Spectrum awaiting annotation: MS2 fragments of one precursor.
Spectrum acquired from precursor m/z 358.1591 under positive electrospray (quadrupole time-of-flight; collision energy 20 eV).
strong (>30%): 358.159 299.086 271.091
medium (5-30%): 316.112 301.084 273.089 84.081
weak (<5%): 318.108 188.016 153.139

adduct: [M+H]+
neutral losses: C3H6 (propene) to 316.112
formula: C19H23N3O2S
smiles: CC(C)N1C(=O)CN(C(=O)c2nc(-c3ccccc3)cs2)CC1(C)C
